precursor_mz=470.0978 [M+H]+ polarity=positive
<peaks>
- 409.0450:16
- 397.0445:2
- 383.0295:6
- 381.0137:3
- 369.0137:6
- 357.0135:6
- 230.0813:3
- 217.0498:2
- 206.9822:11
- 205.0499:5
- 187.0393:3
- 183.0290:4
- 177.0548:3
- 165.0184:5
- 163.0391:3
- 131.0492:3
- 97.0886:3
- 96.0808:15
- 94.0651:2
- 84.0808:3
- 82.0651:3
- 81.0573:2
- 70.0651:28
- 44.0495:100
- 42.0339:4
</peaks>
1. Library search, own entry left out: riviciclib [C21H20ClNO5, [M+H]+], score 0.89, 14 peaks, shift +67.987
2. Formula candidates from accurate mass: C22H19ClF3NO5 (+0.3 ppm), C26H13F6NO (+0.8 ppm), C19H21F5NO3PS (+1.1 ppm), C17H21FN7O2PS2 (-3.1 ppm), C10H21F5N3O10P (+4.4 ppm); 186 CHNOPSFCl formulas within 5 ppm
3. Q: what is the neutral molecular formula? C22H19ClF3NO5
4. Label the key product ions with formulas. 409.0450 C20H13ClF3O4+; 357.0135 C16H9ClF3O4+; 96.0808 C6H10N+; 70.0651 C4H8N+; 44.0495 C2H6N+
5. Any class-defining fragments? 70.0651 = pyrrolinium (proline/pyrrolidine immonium)
6. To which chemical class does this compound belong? Phenylpropanoids and polyketides > Flavonoids > Flavones
7. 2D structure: CN1CCC(c2c(O)cc(O)c3c(=O)cc(-c4ccc(C(F)(F)F)cc4Cl)oc23)C1CO
8. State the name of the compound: Voruciclib
9. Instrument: Orbitrap ID-X
10. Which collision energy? 60% (normalized)
